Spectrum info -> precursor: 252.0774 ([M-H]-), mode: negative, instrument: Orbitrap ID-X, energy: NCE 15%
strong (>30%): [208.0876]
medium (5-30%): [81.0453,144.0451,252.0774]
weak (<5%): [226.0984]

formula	C14H11N3O2
precursor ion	C14H10N3O2-
fragments	208.0876 C13H10N3-, 144.0451 C9H6NO-, 81.0453 C4H5N2-
groups	carboxylic acid, benzene ring, pyridine, imidazole
smiles	Cc1nccn1-c1cc(C(=O)O)c2ccccc2n1
